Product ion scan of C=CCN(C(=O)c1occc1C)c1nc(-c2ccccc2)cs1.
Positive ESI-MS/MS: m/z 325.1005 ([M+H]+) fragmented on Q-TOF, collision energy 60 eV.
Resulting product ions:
n,MZ,int (%)
1,81.034,6
2,91.055,12
3,109.029,100
4,134.020,7
5,135.026,6
6,148.023,2
7,203.028,5
